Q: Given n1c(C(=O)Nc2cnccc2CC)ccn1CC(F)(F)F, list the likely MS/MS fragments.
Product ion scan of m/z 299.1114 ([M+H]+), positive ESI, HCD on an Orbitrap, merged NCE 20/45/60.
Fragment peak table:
High (over 30%): 149.0711 [C8H9N2O+]	299.1118 [C13H14F3N4O+] | Mid (5 to 30%): 81.0448 [C4H5N2+]	121.0762 [C7H9N2+]	131.0417 [C5H5F2N2+]	134.0476 [C7H6N2O+]	151.0479 [C5H6F3N2+]	195.0379
